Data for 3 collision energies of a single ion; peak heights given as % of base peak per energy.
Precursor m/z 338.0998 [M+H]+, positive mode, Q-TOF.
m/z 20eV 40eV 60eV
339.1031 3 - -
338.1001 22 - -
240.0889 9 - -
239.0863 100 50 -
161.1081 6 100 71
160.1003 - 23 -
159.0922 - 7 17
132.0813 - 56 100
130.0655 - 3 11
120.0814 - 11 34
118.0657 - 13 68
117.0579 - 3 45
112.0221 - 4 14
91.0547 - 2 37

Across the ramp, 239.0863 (C11H15N2O2S+) is the base peak at the low end and 132.0813 (C9H10N+) at the high end.
Q: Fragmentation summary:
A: 239.0863 C11H15N2O2S+, 161.1081 C10H13N2+, 160.1003 C10H12N2+, 159.0922 C10H11N2+, 132.0813 C9H10N+, 130.0655 C9H8N+, 120.0814 C8H10N+, 118.0657 C8H8N+
Q: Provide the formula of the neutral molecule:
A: C15H19N3O2S2
Q: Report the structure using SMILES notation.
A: CS(=O)(=O)N1CCN(CCc2ccns2)Cc2ccccc21
Q: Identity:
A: 1-methanesulfonyl-4-[2-(1,2-thiazol-5-yl)ethyl]-2,3,4,5-tetrahydro-1H-1,4-benzodiazepine
